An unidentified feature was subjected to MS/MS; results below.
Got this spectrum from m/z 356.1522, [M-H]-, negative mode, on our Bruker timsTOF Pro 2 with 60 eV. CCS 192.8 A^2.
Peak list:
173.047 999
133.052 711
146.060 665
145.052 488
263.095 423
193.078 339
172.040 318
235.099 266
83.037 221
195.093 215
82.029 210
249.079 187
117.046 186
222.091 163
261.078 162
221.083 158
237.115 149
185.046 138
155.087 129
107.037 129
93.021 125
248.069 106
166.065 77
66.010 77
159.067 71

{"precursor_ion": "C21H18N5O-", "formula": "C21H19N5O", "groups": "amide, aniline nitrogen, benzene ring", "smiles": "CC1=C(C(=O)Nc2ccccc2)C(C=Cc2ccccc2)n2ncnc2N1", "name": "5-methyl-N-phenyl-7-(2-phenylethenyl)-4H,7H-[1,2,4]triazolo[1,5-a]pyrimidine-6-carboxamide"}
